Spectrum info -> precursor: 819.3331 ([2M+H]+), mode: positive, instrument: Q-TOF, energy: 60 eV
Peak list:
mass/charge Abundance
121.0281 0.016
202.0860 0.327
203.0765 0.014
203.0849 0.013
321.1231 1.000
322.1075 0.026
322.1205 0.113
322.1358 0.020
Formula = C22H23N3O5
Smiles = N(C(=O)c1ccc(N2CCCCC2=O)cc1)c1ccc(C(=O)NCC(=O)OC)cc1
